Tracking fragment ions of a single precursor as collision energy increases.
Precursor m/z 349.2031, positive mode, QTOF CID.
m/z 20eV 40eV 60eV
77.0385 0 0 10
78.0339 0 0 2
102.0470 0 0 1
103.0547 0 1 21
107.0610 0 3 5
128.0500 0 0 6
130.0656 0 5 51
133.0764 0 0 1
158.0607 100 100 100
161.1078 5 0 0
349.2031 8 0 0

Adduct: [M+H]+
Formula: C21H24N4O
Smiles: CN(C(=O)c1cn(C)c2ccccc12)C1CCN(c2ccccn2)CC1
